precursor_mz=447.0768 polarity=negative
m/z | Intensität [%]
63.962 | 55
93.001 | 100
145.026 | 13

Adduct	[M+Cl]-
Formula	C19H19F3N2O3S
Smiles	CCS(=O)(=O)N1CCCc2cc(NC(=O)c3ccccc3C(F)(F)F)ccc21
Instrument	Orbitrap ID-X
Collision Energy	60% (normalized)
